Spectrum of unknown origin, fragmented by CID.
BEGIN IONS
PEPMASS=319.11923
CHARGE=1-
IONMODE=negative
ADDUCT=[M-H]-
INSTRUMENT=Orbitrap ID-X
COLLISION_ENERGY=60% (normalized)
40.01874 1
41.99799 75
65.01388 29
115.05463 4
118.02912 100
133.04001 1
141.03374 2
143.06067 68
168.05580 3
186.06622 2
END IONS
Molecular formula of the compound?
C18H16N4O2
Propose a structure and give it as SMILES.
COc1ccc(C=NNC(=O)c2cc(-c3ccccc3)n[nH]2)cc1
